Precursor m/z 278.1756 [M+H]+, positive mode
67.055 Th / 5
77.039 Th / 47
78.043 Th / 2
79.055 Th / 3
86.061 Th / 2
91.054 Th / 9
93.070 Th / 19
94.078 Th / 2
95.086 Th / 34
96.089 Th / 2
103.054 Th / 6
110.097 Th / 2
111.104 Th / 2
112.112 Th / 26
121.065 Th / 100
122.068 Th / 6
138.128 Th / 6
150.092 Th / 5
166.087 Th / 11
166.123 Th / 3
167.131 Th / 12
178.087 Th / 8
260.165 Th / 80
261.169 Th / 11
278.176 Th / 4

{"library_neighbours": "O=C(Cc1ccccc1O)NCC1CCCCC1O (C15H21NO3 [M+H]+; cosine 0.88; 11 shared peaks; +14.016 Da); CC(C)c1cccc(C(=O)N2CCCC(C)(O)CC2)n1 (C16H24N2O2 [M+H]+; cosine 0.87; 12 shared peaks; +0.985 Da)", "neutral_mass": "277.1678", "formula": "C16H23NO3", "smiles": "CC(Oc1ccccc1)C(=O)NCC1CCCCC1O", "instrument": "Bruker timsTOF Pro 2", "collision_energy": "20/40/60 eV combined", "ccs": "168.4"}
